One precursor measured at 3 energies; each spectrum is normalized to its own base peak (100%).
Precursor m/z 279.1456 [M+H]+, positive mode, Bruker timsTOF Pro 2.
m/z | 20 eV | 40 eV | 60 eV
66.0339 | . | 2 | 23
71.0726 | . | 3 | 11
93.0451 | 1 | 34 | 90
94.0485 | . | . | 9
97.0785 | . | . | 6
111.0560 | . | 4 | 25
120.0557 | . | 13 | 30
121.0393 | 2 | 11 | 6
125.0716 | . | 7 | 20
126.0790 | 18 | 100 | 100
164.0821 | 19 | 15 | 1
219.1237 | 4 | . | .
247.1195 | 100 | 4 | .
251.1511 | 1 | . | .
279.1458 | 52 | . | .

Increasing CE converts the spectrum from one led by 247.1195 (C12H15N4O2+) to one led by 126.0790 (C6H10N2O+).
{"fragments": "247.1195 C12H15N4O2+, 164.0821 C8H10N3O+, 126.0790 C6H10N2O+, 125.0716 C6H9N2O+, 121.0393 C6H5N2O+, 120.0557 C6H6N3+, 111.0560 C5H7N2O+, 93.0451 C5H5N2+", "formula": "C13H18N4O3", "smiles": "COCCN1CCN(C(=O)c2cnc(C)cn2)CC1=O"}
